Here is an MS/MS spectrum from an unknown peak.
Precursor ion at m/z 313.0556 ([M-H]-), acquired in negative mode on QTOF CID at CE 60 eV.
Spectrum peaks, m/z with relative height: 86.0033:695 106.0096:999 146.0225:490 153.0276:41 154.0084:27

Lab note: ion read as [M-H]-, so M = 313.0556 + 1.0073 = 314.0629 Da.
Formula: C12H9F3N4O3, +0.6 ppm, RDBE 9 (one of 74 candidates at 10 ppm).
So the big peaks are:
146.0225 C6H3F3N-, loss of C6H5N3O3
106.0096 C6HFN-, loss of C6H7F2N3O3
Fragment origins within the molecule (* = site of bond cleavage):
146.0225 *Nc1cc(F)c(F)cc1F
Hence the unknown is Cc1noc(CNC(=O)C(=O)Nc2cc(F)c(F)cc2F)n1, corresponding to C12H9F3N4O3.
